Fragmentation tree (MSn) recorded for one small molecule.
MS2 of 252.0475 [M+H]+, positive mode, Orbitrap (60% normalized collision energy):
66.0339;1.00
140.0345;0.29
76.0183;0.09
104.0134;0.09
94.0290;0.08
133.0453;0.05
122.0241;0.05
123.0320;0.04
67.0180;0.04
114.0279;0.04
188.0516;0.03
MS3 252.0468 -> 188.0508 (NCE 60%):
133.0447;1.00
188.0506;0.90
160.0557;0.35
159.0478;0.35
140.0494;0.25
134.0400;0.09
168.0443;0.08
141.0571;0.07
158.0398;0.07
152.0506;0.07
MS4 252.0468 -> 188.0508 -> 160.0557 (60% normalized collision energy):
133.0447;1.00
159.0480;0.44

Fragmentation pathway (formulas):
C12H8F2NO3+ -(CHFO2)-> C11H7FNO+ -(CO)-> C10H7FN+
Determine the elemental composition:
C12H7F2NO3
Can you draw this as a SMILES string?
O=C(O)c1ccnc(Oc2ccc(F)cc2F)c1
